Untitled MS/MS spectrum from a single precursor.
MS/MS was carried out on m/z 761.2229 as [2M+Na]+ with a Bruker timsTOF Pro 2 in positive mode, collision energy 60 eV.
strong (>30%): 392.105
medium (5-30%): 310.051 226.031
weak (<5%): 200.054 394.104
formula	C19H19N3O3S
smiles	CC1OCCN(C(=O)c2ccc3sccc3c2)C1c1nc(C2CC2)no1
